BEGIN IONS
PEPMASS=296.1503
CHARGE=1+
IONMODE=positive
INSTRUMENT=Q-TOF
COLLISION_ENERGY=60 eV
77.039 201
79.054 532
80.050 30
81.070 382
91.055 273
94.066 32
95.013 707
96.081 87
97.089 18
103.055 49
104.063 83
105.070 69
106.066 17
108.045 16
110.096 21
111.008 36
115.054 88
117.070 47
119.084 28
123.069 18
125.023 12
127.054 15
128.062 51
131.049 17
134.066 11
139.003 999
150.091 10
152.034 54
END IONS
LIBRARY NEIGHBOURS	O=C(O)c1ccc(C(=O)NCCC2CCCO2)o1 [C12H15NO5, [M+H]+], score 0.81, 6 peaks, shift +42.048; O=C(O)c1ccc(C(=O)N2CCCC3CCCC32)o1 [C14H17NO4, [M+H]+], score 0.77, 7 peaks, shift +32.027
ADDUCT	[M+H]+
NEUTRAL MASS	295.1420
FORMULA	C15H21NO5
FRAGMENTS	152.034 C7H6NO3+, 139.003 C6H3O4+, 96.081 C6H10N+, 95.013 C5H3O2+, 91.055 C7H7+, 81.070 C6H9+, 79.054 C6H7+, 77.039 C6H5+
SMILES	CCOC1CC(N(C)C(=O)c2ccc(C(=O)O)o2)C1(C)C
